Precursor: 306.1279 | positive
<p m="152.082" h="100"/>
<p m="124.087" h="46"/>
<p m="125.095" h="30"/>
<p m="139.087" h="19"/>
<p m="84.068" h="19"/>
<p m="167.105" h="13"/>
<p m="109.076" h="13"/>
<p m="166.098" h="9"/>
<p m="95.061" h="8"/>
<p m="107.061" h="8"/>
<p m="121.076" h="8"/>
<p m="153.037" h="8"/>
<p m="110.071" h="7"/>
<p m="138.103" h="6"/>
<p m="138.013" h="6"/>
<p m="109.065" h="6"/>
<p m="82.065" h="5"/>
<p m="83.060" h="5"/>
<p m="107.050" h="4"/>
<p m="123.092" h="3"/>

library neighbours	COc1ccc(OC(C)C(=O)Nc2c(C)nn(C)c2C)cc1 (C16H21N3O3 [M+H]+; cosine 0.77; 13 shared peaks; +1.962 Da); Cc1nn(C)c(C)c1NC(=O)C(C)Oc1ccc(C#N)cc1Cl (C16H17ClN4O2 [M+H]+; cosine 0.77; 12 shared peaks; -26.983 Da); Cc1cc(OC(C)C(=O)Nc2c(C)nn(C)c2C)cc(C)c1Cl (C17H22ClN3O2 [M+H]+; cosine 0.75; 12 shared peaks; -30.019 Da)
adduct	[M+H]+
formula	C15H19N3O2S
precursor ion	C15H20N3O2S+
fragments	166.098 C8H12N3O+, 153.037 C8H9OS+, 152.082 C7H10N3O+, 124.087 C6H10N3+, 110.071 C5H8N3+, 109.076 C6H9N2+, 107.061 C6H7N2+, 95.061 C5H7N2+
rdbe	8
smiles	S(CC(=O)Nc1c(C)nn(C)c1C)c1ccc(OC)cc1
instrument	Bruker timsTOF Pro 2
collision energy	40 eV
ccs	175.0
